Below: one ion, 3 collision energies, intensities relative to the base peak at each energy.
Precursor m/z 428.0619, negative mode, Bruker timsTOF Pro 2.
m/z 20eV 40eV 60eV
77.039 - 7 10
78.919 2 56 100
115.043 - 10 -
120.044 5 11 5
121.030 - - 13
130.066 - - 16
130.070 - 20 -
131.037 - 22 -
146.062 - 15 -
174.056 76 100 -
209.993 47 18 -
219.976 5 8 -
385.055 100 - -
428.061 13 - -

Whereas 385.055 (C19H18BrN2O2-) is the most intense fragment under gentle conditions, 78.919 (Br-) prevails under harsh ones.
1. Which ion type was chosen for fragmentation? [M-H]-
2. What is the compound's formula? C20H20BrN3O3
3. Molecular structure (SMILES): CC(NC(=O)c1ccccc1)C(=O)N1CCNC(=O)C1c1ccc(Br)cc1
4. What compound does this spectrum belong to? N-{1-[2-(4-bromophenyl)-3-oxopiperazin-1-yl]-1-oxopropan-2-yl}benzamide
